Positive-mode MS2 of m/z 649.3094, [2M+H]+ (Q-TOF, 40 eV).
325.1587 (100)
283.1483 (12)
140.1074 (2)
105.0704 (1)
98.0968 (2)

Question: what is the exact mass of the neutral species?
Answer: 324.1508
Question: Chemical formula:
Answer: C16H24N2O3S
Question: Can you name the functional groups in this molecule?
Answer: amide; sulfonamide; benzene ring; piperidine
Question: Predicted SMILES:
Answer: CC(=O)N1CCC(CNS(=O)(=O)c2cc(C)ccc2C)CC1
